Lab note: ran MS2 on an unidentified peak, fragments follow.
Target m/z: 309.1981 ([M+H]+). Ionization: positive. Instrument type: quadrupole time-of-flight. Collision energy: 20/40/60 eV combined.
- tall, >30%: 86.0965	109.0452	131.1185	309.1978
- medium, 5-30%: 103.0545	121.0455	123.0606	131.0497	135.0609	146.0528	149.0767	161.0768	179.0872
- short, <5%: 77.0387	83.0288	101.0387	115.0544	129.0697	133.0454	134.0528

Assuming [M+H]+, subtracting the adduct gives 309.1981 - 1.0073 = 308.1908 Da for the neutral.
Searched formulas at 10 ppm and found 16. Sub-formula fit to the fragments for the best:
C17H25FN2O2 +2.7 ppm, 99%
C17H28N2OS -4.6 ppm, 56%
C20H24N2O +6.4 ppm, 56%
C10H22F2N8O +7.7 ppm, 60%
Consensus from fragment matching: C17H25FN2O2 (+2.7 ppm error, RDBE 6).
Taking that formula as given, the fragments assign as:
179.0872 C11H12FO+, loss of C6H14N2O
149.0767 C10H10F+, loss of C7H16N2O2
146.0528 C10H7F+, loss of C7H19N2O2
131.1185 C6H15N2O+, loss of C11H11FO
131.0497 C9H7O+, loss of C8H19FN2O
109.0452 C7H6F+, loss of C10H20N2O2; fluorobenzyl
86.0965 C5H12N+, loss of C12H14FNO2
Bond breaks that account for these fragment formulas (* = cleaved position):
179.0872 *C1(c2cccc(F)c2)CCOCC1
131.1185 *NC(=O)CN(CC)CC
86.0965 *CN(CC)CC
Spectrum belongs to 2-(diethylamino)-N-[4-(3-fluorophenyl)oxan-4-yl]acetamide (C17H25FN2O2); structure given as CCN(CC)CC(=O)NC1(c2cccc(F)c2)CCOCC1.
